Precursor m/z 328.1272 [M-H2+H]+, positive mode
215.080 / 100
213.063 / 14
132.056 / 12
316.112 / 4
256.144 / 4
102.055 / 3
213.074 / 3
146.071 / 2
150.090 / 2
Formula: C15H18F3N3O2
Rdbe: 7
Smiles: O=C(C1CCCN1c1cc(C(F)(F)F)ccn1)N1CCOCC1
Name: 4-{1-[4-(trifluoromethyl)pyridin-2-yl]pyrrolidine-2-carbonyl}morpholine
Instrument: Bruker timsTOF Pro 2
Collision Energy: 40 eV
Ccs: 168.8
